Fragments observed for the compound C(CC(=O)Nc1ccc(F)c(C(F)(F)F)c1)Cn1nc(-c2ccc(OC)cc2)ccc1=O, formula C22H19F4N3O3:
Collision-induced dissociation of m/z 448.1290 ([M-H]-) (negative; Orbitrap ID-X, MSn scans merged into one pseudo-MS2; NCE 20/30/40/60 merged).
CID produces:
41.003 166
88.032 80
116.027 401
117.035 696
130.042 62
158.037 342
186.043 999
201.067 773
